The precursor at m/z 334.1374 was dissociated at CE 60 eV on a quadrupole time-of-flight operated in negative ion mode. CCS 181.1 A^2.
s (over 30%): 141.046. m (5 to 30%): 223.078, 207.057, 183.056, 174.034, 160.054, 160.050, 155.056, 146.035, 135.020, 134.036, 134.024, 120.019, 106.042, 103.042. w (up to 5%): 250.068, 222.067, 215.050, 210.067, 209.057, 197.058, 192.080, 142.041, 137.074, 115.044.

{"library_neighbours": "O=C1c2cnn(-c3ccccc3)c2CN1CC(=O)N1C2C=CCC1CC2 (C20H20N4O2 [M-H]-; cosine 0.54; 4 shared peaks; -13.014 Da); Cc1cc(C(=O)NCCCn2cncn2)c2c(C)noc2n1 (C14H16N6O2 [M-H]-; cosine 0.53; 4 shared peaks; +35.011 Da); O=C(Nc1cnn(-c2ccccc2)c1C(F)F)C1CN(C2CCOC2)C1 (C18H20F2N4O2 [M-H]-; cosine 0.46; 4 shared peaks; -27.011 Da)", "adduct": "[M-H]-", "neutral_mass": "335.1445", "candidate_formulas": "C17H19F2N3O2 (+0.4 ppm), C12H20ClF2N7 (+3.0 ppm), C12H19F6N3O (+4.3 ppm), C10H22N7O4P (-7.2 ppm); 44 CHNOPSFCl formulas within 10 ppm", "formula": "C17H19F2N3O2", "fragments": "207.057 C13H7N2O-, 183.056 C11H7N2O-, 141.046 C9H5N2-", "name": "N-[5-(difluoromethyl)-1-phenyl-1H-pyrazol-4-yl]-5-ethyloxolane-2-carboxamide", "smiles": "c1cccc(-n2ncc(NC(=O)C3CCC(CC)O3)c2C(F)F)c1"}
